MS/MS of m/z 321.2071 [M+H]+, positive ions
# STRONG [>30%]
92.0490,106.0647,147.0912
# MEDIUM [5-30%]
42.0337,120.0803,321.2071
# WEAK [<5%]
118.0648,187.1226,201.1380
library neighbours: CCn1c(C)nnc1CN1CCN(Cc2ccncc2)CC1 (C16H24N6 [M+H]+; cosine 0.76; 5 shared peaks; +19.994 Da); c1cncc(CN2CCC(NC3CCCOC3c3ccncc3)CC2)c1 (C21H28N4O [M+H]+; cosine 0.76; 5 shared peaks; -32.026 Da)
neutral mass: 320.2001
candidate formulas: C10H22F2N10 (+0.4 ppm), C20H24N4 (-0.9 ppm), C12H28N6O2S (+1.2 ppm), C17H25FN4O (-4.4 ppm); 9 CHNOPSFCl formulas within 5 ppm
formula: C20H24N4
name: 2-tert-butyl-1-{1-[(pyridin-3-yl)methyl]azetidin-3-yl}-1H-1,3-benzodiazole
smiles: CC(C)(C)c1nc2ccccc2n1C1CN(Cc2cccnc2)C1
instrument: Orbitrap ID-X
collision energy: NCE 30%
